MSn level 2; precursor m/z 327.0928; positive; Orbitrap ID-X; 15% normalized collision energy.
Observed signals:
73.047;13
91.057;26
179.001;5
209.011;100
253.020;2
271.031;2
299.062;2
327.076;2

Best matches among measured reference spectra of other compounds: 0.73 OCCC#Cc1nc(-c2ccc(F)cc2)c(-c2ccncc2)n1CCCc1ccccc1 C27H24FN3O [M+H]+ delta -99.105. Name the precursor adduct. [M+H]+. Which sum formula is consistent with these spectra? C14H19ClN2O3Si. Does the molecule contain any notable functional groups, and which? carboxylic acid, pyridine, aryl chloride. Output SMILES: C[Si](C)(C)CCOCn1ccc2c(Cl)c(C(=O)O)cnc21.
